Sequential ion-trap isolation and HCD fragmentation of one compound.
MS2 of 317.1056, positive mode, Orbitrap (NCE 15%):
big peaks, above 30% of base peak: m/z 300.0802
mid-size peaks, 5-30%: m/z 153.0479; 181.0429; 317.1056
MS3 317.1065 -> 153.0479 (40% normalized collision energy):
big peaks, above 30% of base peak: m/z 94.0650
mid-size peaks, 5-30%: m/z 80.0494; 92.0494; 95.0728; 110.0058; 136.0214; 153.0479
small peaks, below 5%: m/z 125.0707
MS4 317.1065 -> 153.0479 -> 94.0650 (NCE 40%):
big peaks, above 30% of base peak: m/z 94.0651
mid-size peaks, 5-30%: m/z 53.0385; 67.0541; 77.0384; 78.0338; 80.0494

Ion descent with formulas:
C15H17N4O2S+ -(C8H8N2O2)-> C7H9N2S+ -(CHNS)-> C6H8N+
Adduct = [M+H]+
Formula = C15H16N4O2S
Smiles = Cc1cc(C)nc(SCC(=O)Nc2oc(C)c(C)c2C#N)n1
